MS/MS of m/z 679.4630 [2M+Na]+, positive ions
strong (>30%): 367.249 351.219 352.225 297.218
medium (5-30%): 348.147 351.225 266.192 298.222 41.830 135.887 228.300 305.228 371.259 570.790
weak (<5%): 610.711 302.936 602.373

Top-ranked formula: C17H32N2O4. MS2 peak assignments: 351.225 C17H32N2NaO4+, 297.218 C16H29N2O3+. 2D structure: COC(C)(C)CC(=O)N1CCCN(C(=O)CC(C)(C)OC)CC1. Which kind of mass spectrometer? Bruker timsTOF Pro 2. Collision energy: 40 eV. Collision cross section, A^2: 249.0.
